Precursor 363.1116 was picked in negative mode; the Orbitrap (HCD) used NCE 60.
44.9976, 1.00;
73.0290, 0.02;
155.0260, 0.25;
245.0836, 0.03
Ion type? [M+HCOO]-. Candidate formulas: C17H19ClN2O2 (-0.3 ppm), C8H21ClFN6O2P (-0.7 ppm), C7H17ClF2N8O2 (+0.9 ppm), C12H20Cl2N6 (+2.3 ppm), C12H19ClF4N2O (+3.8 ppm); 26 CHNOPSFCl formulas within 5 ppm. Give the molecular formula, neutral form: C17H19ClN2O2. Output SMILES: Cc1cc(OC(C)C(=O)NCc2cccnc2)cc(C)c1Cl. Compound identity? 2-(4-chloro-3,5-dimethylphenoxy)-N-(pyridin-3-ylmethyl)propanamide.
